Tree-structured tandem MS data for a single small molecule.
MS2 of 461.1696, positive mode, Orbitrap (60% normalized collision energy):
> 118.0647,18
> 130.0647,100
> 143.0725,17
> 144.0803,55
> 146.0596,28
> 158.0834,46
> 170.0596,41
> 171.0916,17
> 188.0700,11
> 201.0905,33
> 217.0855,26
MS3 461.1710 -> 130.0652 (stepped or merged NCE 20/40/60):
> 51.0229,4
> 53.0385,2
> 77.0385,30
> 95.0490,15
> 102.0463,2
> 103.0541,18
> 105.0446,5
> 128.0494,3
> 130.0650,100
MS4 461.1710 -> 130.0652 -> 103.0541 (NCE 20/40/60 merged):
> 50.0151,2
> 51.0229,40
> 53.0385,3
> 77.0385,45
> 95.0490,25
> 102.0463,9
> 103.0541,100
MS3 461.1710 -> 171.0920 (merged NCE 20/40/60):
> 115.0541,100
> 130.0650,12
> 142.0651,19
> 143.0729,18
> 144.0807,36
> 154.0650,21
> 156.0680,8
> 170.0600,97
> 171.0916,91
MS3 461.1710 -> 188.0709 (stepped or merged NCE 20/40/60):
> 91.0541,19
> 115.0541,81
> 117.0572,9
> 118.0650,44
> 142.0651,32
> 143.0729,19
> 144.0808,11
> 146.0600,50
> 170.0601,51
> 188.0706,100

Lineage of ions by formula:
C26H25N2O6+ -(C17H17NO6)-> C9H8N+ -(CHN)-> C8H7+
C26H25N2O6+ -(C15H14O6)-> C11H11N2+
C26H25N2O6+ -(C15H15NO4)-> C11H10NO2+
ADDUCT: [M+H]+
FORMULA: C26H24N2O6
CLASS: Carboxylic acids and derivatives
NAME: EiM07-17170
SMILES: Cc1c(OCC(=O)NC(Cc2c[nH]c3ccccc23)C(=O)O)ccc2c3c(c(=O)oc12)CCC3
